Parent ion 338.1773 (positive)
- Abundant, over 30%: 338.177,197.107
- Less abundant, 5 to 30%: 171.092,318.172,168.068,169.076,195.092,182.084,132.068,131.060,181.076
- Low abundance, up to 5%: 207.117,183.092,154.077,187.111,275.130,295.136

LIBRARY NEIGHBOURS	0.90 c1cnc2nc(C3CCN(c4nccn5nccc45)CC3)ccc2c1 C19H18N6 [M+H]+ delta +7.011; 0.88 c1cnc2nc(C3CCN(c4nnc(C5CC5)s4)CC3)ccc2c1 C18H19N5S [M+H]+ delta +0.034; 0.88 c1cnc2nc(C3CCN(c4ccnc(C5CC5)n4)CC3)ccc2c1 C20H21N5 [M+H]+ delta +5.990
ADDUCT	[M+H]+
CANDIDATE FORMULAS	C19H20FN5 (-0.7 ppm), C13H28ClN5OS (-0.8 ppm), C10H23N7O6 (-2.8 ppm), C16H26F3NOS (+3.9 ppm), C14H29ClN3O2P (+4.2 ppm); 17 CHNOPSFCl formulas within 5 ppm
FORMULA	C19H20FN5
SMILES	CCc1ncnc(N2CCC(c3ccc4cccnc4n3)CC2)c1F
INSTRUMENT	Orbitrap ID-X
COLLISION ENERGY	merged NCE 20/45/60
